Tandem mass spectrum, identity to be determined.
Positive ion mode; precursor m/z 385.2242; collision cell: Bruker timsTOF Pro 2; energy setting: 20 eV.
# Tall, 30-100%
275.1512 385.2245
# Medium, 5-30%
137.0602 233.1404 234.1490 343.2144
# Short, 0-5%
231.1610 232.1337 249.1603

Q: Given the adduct [M+H]+, what is the neutral mass? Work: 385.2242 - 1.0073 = 384.2169 Da.
Of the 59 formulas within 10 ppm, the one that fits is C21H28N4O3 (+2.0 ppm, RDBE 10).
MS2 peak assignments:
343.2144 C19H27N4O2+, loss of ketene (C2H2O)
275.1512 C14H19N4O2+, loss of C7H10O
234.1490 C14H20NO2+, loss of C7H9N3O
233.1404 C12H17N4O+, loss of C9H12O2
137.0602 C8H9O2+, loss of C13H20N4O
Spectrum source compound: CCc1cc(C)c(C(=O)N2CCCC(N(Cc3cncnc3)C(C)=O)CC2)o1, C21H28N4O3.
